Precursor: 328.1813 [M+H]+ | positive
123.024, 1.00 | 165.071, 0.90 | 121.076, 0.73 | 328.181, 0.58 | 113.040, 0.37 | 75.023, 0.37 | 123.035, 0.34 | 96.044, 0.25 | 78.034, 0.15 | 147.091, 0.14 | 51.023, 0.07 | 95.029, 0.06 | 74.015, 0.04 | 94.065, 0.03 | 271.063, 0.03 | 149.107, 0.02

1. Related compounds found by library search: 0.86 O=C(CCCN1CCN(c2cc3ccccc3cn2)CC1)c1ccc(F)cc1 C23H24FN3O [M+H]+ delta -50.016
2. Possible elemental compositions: C11H26FN5O3S (0.0 ppm), C12H30N3O3PS (-1.6 ppm), C14H22F5N3 (+1.9 ppm), C19H22FN3O (-2.0 ppm), C12H19F2N9 (+2.7 ppm); 15 CHNOPSFCl formulas within 5 ppm
3. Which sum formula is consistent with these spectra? C19H22FN3O
4. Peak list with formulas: 165.071 C10H10FO+, 147.091 C9H11N2+, 123.024 C7H4FO+, 121.076 C7H9N2+, 96.044 C5H6NO+, 78.034 C5H4N+, 75.023 C6H3+, 51.023 C4H3+
5. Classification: Organooxygen compounds / Carbonyl compounds
6. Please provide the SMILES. O=C(CCCN1CCN(c2ccccn2)CC1)c1ccc(F)cc1
7. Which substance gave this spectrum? Azaperone
8. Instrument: Orbitrap ID-X, MSn scans merged into one pseudo-MS2
9. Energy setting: merged NCE 20/30/40/60
